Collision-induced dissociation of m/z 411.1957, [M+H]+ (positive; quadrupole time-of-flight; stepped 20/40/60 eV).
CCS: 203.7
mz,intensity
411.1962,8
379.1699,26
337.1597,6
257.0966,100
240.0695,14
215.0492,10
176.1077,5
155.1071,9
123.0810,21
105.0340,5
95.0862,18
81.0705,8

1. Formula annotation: C20H30N2O5S
2. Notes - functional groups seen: ester, amide, methoxy, sulfonamide, benzene ring
3. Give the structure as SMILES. COC(=O)CC1(NC(=O)c2ccc(S(=O)(=O)N(C)C(C)C)cc2)CCCCC1
